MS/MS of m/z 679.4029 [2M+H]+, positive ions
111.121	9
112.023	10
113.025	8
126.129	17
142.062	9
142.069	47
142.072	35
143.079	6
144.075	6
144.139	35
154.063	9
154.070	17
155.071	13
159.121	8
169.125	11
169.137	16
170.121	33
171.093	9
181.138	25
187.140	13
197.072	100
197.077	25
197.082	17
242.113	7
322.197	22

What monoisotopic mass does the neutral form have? 339.1980. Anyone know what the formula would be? C17H29N3O2S. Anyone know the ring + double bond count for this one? 5. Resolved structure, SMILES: CC(C)Cc1ncc(CNC(=O)N(C)CC2CCCCC2O)s1. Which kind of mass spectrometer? Bruker timsTOF Pro 2. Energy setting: 60 eV. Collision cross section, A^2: 265.2.
